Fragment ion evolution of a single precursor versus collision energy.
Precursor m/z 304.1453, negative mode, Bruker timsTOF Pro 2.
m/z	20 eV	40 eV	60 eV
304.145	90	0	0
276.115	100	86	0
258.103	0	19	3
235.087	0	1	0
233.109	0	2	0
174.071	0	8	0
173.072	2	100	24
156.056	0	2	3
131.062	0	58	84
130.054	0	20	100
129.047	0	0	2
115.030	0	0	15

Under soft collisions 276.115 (C17H14N3O-) leads; under hard collisions 130.054 (C8H6N2-) leads.
1. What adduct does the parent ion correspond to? [M-H]-
2. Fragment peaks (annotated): 276.115 C17H14N3O-; 258.103 C17H12N3-; 131.062 C8H7N2-; 130.054 C8H6N2-; 115.030 C7H3N2-
3. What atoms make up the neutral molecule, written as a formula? C19H19N3O
4. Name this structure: 2-methyl-N-(1-phenylcyclobutyl)-1H-1,3-benzodiazole-4-carboxamide
5. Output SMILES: Cc1nc2c(C(=O)NC3(c4ccccc4)CCC3)cccc2[nH]1
